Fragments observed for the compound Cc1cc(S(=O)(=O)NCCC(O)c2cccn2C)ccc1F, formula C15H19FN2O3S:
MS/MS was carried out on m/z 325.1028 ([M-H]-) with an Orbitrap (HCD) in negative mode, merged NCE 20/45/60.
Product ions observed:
MINOR, <5%: 183.0113, 244.0443 | INTERMEDIATE, 5-30%: 79.9806 [H2NO2S-], 109.0454 [C7H6F-], 122.0609 [C7H8NO-], 124.0561, 173.0075 [C7H6FO2S-] | DOMINANT, >30%: 188.0182 [C7H7FNO2S-], 325.1019 [C15H18FN2O3S-]
